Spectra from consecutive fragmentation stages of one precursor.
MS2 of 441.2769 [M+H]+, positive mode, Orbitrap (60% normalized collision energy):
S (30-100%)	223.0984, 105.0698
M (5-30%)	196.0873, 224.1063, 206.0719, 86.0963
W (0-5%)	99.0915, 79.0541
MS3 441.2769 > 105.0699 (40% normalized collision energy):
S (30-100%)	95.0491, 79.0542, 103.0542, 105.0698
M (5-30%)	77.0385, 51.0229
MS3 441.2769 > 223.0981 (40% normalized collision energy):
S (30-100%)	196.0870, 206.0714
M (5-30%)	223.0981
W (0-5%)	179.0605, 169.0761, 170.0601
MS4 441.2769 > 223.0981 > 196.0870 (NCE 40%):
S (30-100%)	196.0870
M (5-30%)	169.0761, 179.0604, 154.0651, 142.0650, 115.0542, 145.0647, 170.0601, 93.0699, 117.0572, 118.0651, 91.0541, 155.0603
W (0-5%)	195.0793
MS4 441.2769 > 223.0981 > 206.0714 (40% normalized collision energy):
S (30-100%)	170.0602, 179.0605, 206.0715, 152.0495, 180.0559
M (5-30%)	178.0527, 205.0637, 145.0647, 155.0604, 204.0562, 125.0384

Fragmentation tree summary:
C27H33N6+ -(C19H24N6)-> C8H9+
C27H33N6+ -(C14H22N2)-> C13H11N4+ -(CHN)-> C12H10N3+
C27H33N6+ -(C14H22N2)-> C13H11N4+ -(H3N)-> C13H8N3+
formula: C27H32N6
class: Organoheterocyclic compounds > Pyrroles > Substituted pyrroles
smiles: CCN1CCN(Cc2ccc(-c3cc4c(NC(C)c5ccccc5)ncnc4[nH]3)cc2)CC1
